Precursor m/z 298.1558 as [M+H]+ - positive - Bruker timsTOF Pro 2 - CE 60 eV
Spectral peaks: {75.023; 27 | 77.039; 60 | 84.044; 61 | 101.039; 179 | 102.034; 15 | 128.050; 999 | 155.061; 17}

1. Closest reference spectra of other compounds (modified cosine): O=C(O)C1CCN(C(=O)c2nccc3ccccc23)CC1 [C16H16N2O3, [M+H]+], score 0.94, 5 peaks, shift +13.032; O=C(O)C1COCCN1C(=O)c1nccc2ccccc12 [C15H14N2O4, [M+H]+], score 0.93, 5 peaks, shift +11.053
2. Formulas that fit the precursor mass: C8H21FN7O2P (+2.3 ppm), C17H19N3O2 (+2.7 ppm), C15H24NO3P (-2.9 ppm), C12H25FNO4P (-6.7 ppm), C14H23N3O2S (-8.7 ppm); 21 CHNOPSFCl formulas within 10 ppm
3. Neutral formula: C17H19N3O2
4. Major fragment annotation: 128.050 C9H6N+; 84.044 C4H6NO+; 77.039 C6H5+
5. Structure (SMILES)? CC(C)N1CCC(NC(=O)c2nccc3ccccc23)C1=O
